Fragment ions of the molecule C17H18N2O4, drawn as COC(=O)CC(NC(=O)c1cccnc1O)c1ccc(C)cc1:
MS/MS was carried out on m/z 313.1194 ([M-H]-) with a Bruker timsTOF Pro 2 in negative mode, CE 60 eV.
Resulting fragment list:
strong (>30%): 94.030 119.025
medium (5-30%): 92.014 137.036
